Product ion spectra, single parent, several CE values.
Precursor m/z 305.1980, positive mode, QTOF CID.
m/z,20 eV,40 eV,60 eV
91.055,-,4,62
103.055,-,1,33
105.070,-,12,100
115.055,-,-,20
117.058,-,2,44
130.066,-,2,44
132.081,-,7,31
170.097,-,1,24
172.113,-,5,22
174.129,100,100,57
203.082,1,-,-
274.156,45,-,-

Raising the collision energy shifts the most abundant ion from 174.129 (C12H16N+) to 105.070 (C8H9+).
Question: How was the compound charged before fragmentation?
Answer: [M+H]+
Question: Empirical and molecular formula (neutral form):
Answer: C16H24N4O2
Question: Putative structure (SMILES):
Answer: CNC(=O)NC(=O)CNC(CN1CCCC1)c1ccccc1
